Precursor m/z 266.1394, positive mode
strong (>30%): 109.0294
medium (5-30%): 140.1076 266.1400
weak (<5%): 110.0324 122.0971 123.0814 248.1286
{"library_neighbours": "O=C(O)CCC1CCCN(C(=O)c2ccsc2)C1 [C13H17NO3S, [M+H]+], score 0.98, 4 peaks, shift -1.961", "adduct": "[M+H]+", "formula": "C14H19NO4", "precursor_ion": "C14H20NO4+", "groups": "carboxylic acid; amide; piperidine; furan", "smiles": "Cc1ccc(C(=O)N2CCCCC2CCC(=O)O)o1", "name": "3-[1-(5-methylfuran-2-carbonyl)piperidin-2-yl]propanoic acid", "instrument": "Bruker timsTOF Pro 2", "collision_energy": "stepped 20/40/60 eV", "ccs": "157.4"}
